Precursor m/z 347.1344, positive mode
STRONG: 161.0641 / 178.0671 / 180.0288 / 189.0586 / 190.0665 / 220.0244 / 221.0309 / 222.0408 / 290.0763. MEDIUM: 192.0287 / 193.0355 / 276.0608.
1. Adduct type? [M+H]+
2. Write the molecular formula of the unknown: C17H19FN4OS
3. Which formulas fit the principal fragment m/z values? 290.0763 C14H13FN3OS+; 276.0608 C13H11FN3OS+; 193.0355 C10H8FNS+; 192.0287 C10H7FNS+
4. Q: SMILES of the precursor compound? CN1CCN(c2nc(-c3cc4c(cc3F)NC(=O)CC4)cs2)CC1
5. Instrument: Bruker timsTOF Pro 2
6. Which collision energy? 60 eV
7. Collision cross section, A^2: 183.6
